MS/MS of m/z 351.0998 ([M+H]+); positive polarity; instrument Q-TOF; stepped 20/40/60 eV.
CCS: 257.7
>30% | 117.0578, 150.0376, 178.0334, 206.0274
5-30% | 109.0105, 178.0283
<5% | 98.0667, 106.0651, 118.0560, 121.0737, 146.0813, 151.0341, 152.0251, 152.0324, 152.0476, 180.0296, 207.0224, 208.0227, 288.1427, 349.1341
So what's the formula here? C16H18N2O5S. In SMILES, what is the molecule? C1COC(CC(=O)O)CN1C(=O)CN1C(=O)CSc2ccccc21. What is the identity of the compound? 2-{4-[2-(3-oxo-3,4-dihydro-2H-1,4-benzothiazin-4-yl)acetyl]morpholin-2-yl}acetic acid.
